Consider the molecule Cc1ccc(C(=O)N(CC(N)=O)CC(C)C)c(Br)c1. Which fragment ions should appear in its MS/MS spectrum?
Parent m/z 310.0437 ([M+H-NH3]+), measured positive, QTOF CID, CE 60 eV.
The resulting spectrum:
strong (>30%): 89.0386 [C7H5+] 90.0464 [C7H6+] 168.9654 [C7H6Br+]
medium (5-30%): 196.9610 [C8H6BrO+]
CCS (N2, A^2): 157.2
